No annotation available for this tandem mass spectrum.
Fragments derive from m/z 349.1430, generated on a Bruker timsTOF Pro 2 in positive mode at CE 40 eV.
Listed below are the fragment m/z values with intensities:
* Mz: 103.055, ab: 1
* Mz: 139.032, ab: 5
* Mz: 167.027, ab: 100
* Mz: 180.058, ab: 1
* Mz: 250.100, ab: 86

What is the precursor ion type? [M+H]+. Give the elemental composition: C17H21ClN4O2. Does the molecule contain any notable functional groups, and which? amide; alcohol; benzene ring; pyrrolidine; aryl chloride. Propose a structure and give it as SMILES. Cc1cc(Cl)c(C(=O)N2CCCC2Cn2cc(CO)nn2)cc1C.
